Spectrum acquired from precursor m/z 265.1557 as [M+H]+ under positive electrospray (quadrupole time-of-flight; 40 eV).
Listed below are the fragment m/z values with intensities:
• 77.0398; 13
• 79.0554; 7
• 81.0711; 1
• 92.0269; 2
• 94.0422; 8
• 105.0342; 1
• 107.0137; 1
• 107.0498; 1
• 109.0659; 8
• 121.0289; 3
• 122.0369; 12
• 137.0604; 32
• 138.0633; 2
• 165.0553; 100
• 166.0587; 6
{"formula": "C14H20N2O3", "fragments": "165.0553 C9H9O3+, 137.0604 C8H9O2+, 77.0398 C6H5+", "rdbe": "6", "groups": "amide; methoxy; primary amine; benzene ring; pyrrolidine", "smiles": "c1(C(=O)N2CCC(CN)C2)ccc(OC)c(OC)c1"}
